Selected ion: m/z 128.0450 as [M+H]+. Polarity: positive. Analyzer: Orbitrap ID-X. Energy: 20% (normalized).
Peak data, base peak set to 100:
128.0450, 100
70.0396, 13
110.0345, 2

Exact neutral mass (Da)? 127.0382
Formula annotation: C4H5N3O2
Give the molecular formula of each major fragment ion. 70.0396 C2H4N3+
Canonical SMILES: O=C(O)Cn1cnnc1
